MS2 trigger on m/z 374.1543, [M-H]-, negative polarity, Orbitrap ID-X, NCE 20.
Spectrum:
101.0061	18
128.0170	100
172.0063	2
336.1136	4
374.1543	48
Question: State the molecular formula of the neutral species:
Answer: C19H25N3O3S
Question: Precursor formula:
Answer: C19H24N3O3S-
Question: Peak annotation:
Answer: 128.0170 C5H6NOS-
